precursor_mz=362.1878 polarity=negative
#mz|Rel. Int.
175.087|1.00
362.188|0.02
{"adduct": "[M-H]-", "formula": "C22H25N3O2", "fragments": "175.087 C10H11N2O-", "smiles": "Cc1ccccc1C1(CNC(=O)N2CCNC(=O)C2c2ccccc2)CC1", "name": "N-{[1-(2-methylphenyl)cyclopropyl]methyl}-3-oxo-2-phenylpiperazine-1-carboxamide", "instrument": "Bruker timsTOF Pro 2", "collision_energy": "20 eV", "ccs": "189.3"}
